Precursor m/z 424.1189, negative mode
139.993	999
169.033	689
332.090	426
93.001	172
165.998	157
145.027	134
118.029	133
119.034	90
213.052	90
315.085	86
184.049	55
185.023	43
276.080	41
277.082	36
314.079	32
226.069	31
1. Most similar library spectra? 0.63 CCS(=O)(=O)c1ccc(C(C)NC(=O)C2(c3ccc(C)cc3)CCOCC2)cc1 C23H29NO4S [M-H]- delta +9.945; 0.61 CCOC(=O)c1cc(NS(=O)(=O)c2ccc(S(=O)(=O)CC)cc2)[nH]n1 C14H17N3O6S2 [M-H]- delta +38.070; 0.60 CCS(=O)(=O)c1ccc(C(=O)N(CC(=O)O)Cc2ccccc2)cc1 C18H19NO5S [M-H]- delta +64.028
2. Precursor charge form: [M-H]-
3. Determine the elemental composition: C21H22F3NO3S
4. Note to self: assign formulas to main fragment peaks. 184.049 C10H7F3-; 169.033 C8H9O2S-; 145.027 C7H4F3-; 139.993 C6H4O2S-; 93.001 C2H5O2S-
5. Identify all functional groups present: amide; sulfone; benzene ring; trifluoromethyl
6. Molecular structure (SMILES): CCS(=O)(=O)c1ccc(C(C)NC(=O)C2(c3ccc(C(F)(F)F)cc3)CC2)cc1
7. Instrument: Bruker timsTOF Pro 2
8. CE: 60 eV
9. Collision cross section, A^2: 204.0
